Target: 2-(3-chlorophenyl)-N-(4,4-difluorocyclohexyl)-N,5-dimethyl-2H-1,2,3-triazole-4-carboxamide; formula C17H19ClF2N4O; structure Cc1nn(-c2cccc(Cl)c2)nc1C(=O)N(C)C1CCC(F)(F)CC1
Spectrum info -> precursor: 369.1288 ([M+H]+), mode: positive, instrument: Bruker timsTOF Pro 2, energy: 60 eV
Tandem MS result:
{"mz": [99.0003, 111.0000, 115.0297, 123.0002, 123.9953, 137.0159, 151.0063, 220.0279],
 "i": [15, 49, 16, 14, 19, 11, 81, 100],
 "ann": ["", "C6H4Cl+", "", "", "", "", "", "C10H7ClN3O+"]}
